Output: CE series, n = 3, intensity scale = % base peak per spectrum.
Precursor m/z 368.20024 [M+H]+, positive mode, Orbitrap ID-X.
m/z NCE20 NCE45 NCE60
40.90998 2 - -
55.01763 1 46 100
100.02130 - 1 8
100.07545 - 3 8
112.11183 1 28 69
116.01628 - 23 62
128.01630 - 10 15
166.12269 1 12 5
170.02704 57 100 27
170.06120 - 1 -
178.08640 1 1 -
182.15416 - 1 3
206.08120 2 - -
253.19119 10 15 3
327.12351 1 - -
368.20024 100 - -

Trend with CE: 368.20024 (C18H30N3O3S+) dominant early, 55.01763 (C3H3O+) dominant late.
1. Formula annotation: C18H29N3O3S
2. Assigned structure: Cc1csc(=O)n1CCC(=O)N1CCC(CCN2CCOCC2)CC1
